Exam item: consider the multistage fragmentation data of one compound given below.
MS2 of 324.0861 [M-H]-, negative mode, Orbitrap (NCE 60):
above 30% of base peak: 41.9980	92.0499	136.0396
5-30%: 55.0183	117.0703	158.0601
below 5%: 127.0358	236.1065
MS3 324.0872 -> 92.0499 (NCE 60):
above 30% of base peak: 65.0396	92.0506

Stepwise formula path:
C18H14NO5- -(C12H8O5)-> C6H6N-
Formula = C18H15NO5
Smiles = CC1(C(=O)Nc2ccccc2C(=O)O)Cc2ccccc2C(=O)O1
